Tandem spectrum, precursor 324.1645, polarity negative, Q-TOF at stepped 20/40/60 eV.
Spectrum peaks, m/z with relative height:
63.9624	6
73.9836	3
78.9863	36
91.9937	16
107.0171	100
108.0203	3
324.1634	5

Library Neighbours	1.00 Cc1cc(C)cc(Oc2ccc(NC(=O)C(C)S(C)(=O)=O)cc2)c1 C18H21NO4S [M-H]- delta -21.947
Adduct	[M-H]-
Formula	C17H27NO3S
Precursor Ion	C17H26NO3S-
Fragments	107.0171 C3H7O2S-, 91.9937 C2H4O2S-, 78.9863 CH3O2S-
Smiles	c1(C(NC(=O)C(C)S(C)(=O)=O)C(C)C)ccc(C(C)C)cc1
